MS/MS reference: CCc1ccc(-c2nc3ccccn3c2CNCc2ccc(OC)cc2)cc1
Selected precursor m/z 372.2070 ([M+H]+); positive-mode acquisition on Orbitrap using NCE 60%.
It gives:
<mz_array>223.1228 208.0993 121.0645 235.1229 250.1338 195.0913</mz_array>
<intensity_array>100 29 8 4 3 3</intensity_array>
<ion>"C15H15N2+" "C14H12N2+" "C8H9O+" "C16H15N2+" "C16H16N3+" "C13H11N2+"</ion>
